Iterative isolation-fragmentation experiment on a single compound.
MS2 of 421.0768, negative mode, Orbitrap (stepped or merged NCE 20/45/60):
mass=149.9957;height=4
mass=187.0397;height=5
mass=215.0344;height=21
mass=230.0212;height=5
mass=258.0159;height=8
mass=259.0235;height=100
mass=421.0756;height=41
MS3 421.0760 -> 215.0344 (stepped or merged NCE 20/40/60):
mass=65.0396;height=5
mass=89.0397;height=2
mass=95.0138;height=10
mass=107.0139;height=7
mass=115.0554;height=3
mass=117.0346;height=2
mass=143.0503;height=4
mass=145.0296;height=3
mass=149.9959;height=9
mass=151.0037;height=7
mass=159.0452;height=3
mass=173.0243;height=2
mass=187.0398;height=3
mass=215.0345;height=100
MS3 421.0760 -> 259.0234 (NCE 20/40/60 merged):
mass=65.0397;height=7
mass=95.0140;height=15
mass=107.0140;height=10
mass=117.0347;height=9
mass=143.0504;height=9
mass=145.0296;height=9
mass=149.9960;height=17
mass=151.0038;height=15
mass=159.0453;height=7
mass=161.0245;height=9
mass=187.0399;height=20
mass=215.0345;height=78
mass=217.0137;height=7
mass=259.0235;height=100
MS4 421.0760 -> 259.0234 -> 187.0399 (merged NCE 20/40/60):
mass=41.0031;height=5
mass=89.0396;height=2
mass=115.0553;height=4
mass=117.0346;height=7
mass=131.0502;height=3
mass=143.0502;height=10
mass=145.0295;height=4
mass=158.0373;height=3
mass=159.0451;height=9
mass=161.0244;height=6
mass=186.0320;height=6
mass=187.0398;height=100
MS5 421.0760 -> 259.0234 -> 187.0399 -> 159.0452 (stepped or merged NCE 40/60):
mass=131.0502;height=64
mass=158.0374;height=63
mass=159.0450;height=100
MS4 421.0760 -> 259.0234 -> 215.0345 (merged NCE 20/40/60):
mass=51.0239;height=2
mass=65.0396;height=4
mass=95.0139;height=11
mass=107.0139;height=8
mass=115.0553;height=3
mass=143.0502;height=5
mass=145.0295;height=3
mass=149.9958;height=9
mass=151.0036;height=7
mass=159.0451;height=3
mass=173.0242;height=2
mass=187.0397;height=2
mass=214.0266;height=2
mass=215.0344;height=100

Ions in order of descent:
C19H17O11- -(C7H10O7)-> C12H7O4-
C19H17O11- -(C6H10O5)-> C13H7O6- -(CO2)-> C12H7O4-
Q: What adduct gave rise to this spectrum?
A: [M-H]-
Q: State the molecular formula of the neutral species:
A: C19H18O11
Q: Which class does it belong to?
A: Benzopyrans / 1-benzopyrans
Q: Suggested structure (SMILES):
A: O=c1c2c(O)cc(OC3OC(CO)C(O)C(O)C3O)cc2oc2c(O)ccc(O)c12
